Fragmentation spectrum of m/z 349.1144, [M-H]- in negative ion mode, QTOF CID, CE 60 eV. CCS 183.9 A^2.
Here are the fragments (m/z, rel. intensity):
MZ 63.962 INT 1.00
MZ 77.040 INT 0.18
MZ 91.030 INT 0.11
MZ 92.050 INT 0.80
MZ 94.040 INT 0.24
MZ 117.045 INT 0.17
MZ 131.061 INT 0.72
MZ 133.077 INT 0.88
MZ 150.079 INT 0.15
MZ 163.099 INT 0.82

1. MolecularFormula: C16H19FN4O2S
2. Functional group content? secondary amine, sulfonamide, benzene ring, pyrrolidine, aryl fluoride
3. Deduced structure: Cc1ccc(CS(=O)(=O)Nc2ccc(C3CCCN3)nn2)c(F)c1
